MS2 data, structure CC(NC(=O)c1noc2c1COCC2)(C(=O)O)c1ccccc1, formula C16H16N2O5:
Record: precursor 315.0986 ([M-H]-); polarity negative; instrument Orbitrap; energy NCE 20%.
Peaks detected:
strong (>30%): 241.0978 226.0744
medium (5-30%): 256.0852 253.0980 238.0744 199.0873 198.0920 171.0560 146.0607 122.0244 118.0659 41.9981
